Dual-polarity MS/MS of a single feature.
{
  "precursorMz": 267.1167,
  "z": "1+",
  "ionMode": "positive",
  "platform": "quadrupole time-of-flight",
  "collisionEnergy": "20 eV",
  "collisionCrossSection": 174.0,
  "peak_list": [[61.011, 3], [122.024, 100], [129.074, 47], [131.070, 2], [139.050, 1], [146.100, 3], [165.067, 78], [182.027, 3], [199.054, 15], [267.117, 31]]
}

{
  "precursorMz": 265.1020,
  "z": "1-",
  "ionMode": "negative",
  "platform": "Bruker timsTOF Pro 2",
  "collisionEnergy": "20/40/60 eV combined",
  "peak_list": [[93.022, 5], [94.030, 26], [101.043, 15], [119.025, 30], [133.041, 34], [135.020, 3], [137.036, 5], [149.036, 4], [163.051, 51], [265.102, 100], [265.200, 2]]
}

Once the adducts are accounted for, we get 266.1094 from 267.1167 as [M+H]+; 266.1093 from 265.1020 as [M-H]-.
FORMULA	C13H18N2O2S
FRAGMENTS	from the [M-H]- precursor, 163.051 C8H7N2O2-, 133.041 C7H5N2O-, 119.025 C6H3N2O-, 101.043 C5H9S-, 94.030 C5H4NO-
SMILES	O=C(NCCSC1CCCC1)c1ccc(O)nc1
